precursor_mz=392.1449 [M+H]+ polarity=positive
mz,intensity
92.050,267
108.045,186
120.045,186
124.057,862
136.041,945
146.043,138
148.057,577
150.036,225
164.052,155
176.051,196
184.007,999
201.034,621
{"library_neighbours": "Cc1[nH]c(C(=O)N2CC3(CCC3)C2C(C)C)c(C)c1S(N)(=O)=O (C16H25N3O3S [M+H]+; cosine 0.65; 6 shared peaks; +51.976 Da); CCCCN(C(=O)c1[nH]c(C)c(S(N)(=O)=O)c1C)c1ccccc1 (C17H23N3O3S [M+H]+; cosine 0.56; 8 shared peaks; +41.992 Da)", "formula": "C19H22FN3O3S", "groups": "amide, sulfonamide, benzene ring, aryl fluoride", "smiles": "c1ccc(F)c2c1C1(CCCC1)CN2C(=O)c1[nH]c(C)c(S(N)(=O)=O)c1C", "instrument": "Bruker timsTOF Pro 2", "collision_energy": "60 eV", "ccs": "191.3"}
